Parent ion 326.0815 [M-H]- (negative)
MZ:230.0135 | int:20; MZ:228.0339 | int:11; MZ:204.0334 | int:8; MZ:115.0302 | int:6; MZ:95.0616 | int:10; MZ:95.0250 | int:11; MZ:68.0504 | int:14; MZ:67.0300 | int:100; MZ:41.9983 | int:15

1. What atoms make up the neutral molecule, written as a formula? C16H14ClN5O
2. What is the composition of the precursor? C16H13ClN5O-
3. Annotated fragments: 230.0135 C11H5ClN3O-; 95.0616 C5H7N2-; 95.0250 C4H3N2O-; 67.0300 C3H3N2-; 41.9983 CNO-
4. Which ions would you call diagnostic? 41.9983 = cyanate
5. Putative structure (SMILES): CCn1ccc(C(=O)Nc2cnc(-c3cccc(Cl)c3)nc2)n1
6. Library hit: N-[2-(3-chlorophenyl)pyrimidin-5-yl]-1-ethyl-1H-pyrazole-3-carboxamide
7. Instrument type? Orbitrap ID-X
8. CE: NCE 60
